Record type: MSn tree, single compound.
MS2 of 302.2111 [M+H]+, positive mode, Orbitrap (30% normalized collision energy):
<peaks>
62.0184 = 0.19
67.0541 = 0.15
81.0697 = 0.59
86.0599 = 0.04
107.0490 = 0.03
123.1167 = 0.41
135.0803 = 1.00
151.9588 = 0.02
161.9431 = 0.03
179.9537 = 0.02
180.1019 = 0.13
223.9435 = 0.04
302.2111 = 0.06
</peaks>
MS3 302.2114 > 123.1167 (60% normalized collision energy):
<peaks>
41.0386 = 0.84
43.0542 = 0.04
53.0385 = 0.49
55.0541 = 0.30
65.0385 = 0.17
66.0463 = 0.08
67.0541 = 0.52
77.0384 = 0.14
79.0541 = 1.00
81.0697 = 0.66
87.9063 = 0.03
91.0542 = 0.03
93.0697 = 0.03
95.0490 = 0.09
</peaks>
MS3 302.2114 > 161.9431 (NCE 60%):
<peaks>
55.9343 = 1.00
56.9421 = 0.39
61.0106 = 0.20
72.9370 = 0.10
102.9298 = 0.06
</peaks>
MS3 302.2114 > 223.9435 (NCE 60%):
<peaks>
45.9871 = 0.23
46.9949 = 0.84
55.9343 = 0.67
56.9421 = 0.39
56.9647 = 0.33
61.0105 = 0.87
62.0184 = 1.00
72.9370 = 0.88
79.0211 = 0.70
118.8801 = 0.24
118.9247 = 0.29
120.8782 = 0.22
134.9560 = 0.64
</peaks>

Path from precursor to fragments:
C19H28NO2+ -(C10H13NO2)-> C9H15+
FORMULA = C19H27NO2
SMILES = CCC(Oc1ccccc1)C(=O)NC(C)C1CC2CCC1C2
